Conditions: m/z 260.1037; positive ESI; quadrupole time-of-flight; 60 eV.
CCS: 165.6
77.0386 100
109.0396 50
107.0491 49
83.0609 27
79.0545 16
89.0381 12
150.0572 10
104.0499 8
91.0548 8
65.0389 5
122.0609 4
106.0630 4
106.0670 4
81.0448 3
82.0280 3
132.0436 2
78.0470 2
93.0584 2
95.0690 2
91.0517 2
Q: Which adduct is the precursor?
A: [M+H]+
Q: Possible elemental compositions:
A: C13H13N3O3 (+2.8 ppm), C9H17F3NO2P (+5.9 ppm), C8H13F4N3O2 (+7.9 ppm), C8H19F2N3S2 (-9.3 ppm); 21 CHNOPSFCl formulas within 10 ppm
Q: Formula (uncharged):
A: C13H13N3O3
Q: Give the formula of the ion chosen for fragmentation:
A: C13H14N3O3+
Q: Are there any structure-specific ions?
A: 77.0386 = phenyl
Q: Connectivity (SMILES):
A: Cc1cc(C(=O)O)ccc1NC(=O)c1ccnn1C
